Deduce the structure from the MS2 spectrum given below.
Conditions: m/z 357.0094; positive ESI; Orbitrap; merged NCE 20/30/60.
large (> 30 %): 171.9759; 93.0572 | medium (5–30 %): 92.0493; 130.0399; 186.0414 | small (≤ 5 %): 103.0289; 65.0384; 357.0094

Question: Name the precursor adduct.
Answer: [M+H]+
Question: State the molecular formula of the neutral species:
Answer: C14H9BrN6O
Question: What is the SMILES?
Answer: N#Cc1ccc(NC(=O)Nc2ccccc2Br)c2n[nH]nc12
